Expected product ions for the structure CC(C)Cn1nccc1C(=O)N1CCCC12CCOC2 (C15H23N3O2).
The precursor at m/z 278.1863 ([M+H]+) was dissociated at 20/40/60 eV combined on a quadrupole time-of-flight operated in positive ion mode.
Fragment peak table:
278.187: 100
95.025: 51
222.124: 39
110.097: 24
128.108: 13
151.088: 9
154.087: 5
124.051: 4
204.114: 3
82.066: 2
111.081: 2
133.077: 2
